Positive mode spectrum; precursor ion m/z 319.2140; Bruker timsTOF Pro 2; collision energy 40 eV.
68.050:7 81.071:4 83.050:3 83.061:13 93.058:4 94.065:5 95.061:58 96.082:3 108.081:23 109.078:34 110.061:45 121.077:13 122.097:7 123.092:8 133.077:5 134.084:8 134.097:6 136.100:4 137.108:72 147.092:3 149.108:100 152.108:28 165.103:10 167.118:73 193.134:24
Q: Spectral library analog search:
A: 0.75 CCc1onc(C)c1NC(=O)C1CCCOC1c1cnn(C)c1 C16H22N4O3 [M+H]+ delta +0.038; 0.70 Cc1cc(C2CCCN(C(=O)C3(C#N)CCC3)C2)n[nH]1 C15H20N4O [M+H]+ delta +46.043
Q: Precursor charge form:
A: [M+H]+
Q: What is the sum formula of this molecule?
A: C17H26N4O2
Q: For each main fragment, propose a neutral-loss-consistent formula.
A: 167.118 C9H15N2O+; 149.108 C9H13N2+; 137.108 C8H13N2+; 110.061 C6H8NO+; 95.061 C5H7N2+
Q: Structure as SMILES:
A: Cc1noc(C)c1CNC(C)c1cc(C2CCOCC2)nn1C
